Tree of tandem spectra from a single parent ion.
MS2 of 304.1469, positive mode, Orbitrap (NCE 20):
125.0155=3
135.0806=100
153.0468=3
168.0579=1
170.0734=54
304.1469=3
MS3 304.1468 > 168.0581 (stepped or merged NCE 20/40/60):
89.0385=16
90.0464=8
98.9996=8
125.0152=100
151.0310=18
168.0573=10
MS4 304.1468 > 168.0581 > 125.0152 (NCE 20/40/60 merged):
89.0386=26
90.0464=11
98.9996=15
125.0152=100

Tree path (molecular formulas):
C18H23ClNO+ -(C9H12O)-> C9H11ClN+ -(C2H5N)-> C7H6Cl+
{"adduct": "[M+H]+", "formula": "C18H22ClNO", "smiles": "COc1cccc(C(C)NCCCc2ccccc2Cl)c1", "name": "Tecalcet"}
